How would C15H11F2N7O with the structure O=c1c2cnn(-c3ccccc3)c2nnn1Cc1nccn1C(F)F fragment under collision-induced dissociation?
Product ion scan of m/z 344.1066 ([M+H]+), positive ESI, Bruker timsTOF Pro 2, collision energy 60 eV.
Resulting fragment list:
mz,intensity,formula
77.0388,61,C6H5+
81.0449,100,C4H5N2+
89.0388,24,
113.0390,20,
116.0500,55,
131.0421,23,C5H5F2N2+
171.0553,23,
173.0516,14,
CCS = 176.5
